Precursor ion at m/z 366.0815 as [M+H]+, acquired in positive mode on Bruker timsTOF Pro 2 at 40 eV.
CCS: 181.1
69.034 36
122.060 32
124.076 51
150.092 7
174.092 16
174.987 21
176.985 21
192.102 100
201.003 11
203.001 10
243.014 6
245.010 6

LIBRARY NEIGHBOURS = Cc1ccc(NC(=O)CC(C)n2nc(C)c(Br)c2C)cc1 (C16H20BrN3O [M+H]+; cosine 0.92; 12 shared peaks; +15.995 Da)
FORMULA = C16H20BrN3O2
SMILES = COc1ccc(NC(=O)CC(C)n2nc(C)c(Br)c2C)cc1
